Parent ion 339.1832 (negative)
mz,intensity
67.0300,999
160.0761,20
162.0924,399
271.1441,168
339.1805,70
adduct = [M-H]-
neutral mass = 340.1899
formula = C19H24N4O2
rdbe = 10
groups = amide, benzene ring, imidazole
smiles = CCN(C)C(=O)c1cccc(C(=O)NC2CCCC2n2ccnc2)c1
instrument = Bruker timsTOF Pro 2
collision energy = 40 eV
ccs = 185.9
